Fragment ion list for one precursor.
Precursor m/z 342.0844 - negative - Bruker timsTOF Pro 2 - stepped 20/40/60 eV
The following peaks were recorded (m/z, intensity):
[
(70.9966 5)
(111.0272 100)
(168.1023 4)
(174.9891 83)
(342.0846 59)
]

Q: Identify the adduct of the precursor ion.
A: [M-H]-
Q: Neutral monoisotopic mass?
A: 343.0912
Q: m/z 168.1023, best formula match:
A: C9H14NO2-
Q: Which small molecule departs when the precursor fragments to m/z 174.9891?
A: C9H13NO2
Q: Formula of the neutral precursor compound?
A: C15H21NO4S2
Q: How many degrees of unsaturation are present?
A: 6
Q: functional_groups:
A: carboxylic acid; sulfonamide; pyrrolidine; thiophene
Q: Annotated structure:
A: Cc1cc(C)c(S(=O)(=O)N2C(C(=O)O)CC3CCCCC32)s1
Q: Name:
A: 1-[(3,5-dimethylthiophen-2-yl)sulfonyl]-octahydro-1H-indole-2-carboxylic acid
